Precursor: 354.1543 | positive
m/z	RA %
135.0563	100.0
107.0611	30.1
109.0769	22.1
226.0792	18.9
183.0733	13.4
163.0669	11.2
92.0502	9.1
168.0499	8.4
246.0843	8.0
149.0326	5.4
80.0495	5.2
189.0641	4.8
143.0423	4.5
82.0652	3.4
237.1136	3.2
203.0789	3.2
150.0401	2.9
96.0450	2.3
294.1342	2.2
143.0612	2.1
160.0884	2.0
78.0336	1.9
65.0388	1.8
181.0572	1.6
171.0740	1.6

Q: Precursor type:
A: [M+H]+
Q: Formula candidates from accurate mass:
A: C12H24ClN5O5 (+1.2 ppm), C16H18F3N5O (+1.9 ppm), C14H23N7S2 (+3.9 ppm); 54 CHNOPSFCl formulas within 10 ppm
Q: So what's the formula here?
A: C16H18F3N5O
Q: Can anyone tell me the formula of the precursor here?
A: C16H19F3N5O+
Q: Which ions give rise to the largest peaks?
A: 246.0843 C10H11F3N3O+; 226.0792 C10H10F2N3O+; 189.0641 C8H8F3N2+; 183.0733 C9H9F2N2+; 163.0669 C9H8FN2+; 149.0326 C5H4F3N2+; 135.0563 C7H7N2O+; 80.0495 C5H6N+
Q: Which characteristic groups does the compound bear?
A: urea; pyridine; imidazole; trifluoromethyl
Q: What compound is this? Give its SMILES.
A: c1c(C(F)(F)F)nc2n1CC(CNC(=O)Nc1cnccc1C)CC2
Q: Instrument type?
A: Bruker timsTOF Pro 2
Q: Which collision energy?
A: 60 eV
Q: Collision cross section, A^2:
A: 173.2
